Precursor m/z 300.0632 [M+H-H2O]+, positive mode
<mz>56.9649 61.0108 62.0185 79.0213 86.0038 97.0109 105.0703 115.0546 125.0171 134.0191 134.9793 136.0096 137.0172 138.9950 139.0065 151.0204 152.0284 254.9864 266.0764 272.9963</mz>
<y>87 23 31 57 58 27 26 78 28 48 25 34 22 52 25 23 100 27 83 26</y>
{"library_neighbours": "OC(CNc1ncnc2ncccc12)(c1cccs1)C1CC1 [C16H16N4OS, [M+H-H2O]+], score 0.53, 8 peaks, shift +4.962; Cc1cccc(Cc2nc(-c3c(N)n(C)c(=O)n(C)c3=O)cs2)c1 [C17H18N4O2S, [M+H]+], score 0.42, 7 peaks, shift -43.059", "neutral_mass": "317.0657", "formula": "C15H15N3OS2", "precursor_ion": "C15H14N3S2+", "smiles": "OC(CNc1nc2cnccc2s1)(c1cccs1)C1CC1", "instrument": "Orbitrap ID-X", "collision_energy": "NCE 60"}
